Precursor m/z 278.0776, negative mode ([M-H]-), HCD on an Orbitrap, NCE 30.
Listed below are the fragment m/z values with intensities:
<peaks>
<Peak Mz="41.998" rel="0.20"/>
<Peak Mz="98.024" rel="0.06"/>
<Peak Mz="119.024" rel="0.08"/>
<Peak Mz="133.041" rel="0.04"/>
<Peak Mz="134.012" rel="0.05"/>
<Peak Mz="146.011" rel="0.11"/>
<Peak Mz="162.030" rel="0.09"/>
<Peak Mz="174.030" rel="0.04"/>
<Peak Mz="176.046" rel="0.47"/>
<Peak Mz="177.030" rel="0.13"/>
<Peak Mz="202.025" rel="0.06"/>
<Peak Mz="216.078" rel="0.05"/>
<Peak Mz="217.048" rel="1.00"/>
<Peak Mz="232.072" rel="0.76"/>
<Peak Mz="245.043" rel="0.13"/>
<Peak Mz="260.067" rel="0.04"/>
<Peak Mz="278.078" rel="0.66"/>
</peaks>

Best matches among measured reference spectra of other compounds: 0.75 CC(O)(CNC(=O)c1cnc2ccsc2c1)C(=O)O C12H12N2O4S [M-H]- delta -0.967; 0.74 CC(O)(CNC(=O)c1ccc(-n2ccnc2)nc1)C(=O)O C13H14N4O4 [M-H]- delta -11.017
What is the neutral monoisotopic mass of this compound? 279.0855
So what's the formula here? C12H13N3O5
MS2 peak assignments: 245.043 C11H7N3O4-, 232.072 C11H10N3O3-, 217.048 C10H7N3O3-, 176.046 C8H6N3O2-, 41.998 CNO-
Groups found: carboxylic acid; amide; alcohol; pyridine
Report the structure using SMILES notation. Cc1noc2ncc(C(=O)NCC(C)(O)C(=O)O)cc12
